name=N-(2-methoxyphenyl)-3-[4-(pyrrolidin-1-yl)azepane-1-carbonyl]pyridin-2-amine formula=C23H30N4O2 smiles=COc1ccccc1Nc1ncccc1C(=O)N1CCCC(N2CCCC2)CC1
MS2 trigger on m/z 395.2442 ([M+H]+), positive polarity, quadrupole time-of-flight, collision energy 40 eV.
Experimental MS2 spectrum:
98.0968:10[C6H12N+] 184.0640:3[C11H8N2O+] 212.0590:51[C12H8N2O2+] 227.0824:100[C13H11N2O2+] 395.2439:2[C23H31N4O2+]
Ion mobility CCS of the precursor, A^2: 188.7
